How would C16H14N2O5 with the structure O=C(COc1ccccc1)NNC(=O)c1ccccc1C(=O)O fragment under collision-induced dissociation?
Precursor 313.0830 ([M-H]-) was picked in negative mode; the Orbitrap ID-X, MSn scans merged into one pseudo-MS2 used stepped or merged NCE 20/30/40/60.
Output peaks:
strong (>30%): 93.0345 [C6H5O-]
medium (5-30%): 41.9983 [CNO-] 65.0396 [C5H5-] 92.0505 [C6H6N-] 119.0500 [C8H7O-] 165.0662 [C8H9N2O2-]
weak (<5%): 41.0031 [C2HO-] 107.0615 [C6H7N2-] 175.0508 [C9H7N2O2-] 269.0921 [C15H13N2O3-] 313.0820 [C16H13N2O5-]
